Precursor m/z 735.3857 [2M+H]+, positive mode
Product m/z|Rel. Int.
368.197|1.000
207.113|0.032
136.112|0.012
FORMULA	C21H25N3O3
PRECURSOR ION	C42H51N6O6+
FRAGMENTS	368.197 C21H26N3O3+, 207.113 C11H15N2O2+
SMILES	CC(CNC(=O)NCCCN1C(=O)COc2ccccc21)c1ccccc1
INSTRUMENT	Bruker timsTOF Pro 2
COLLISION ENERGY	20 eV
CCS	281.0
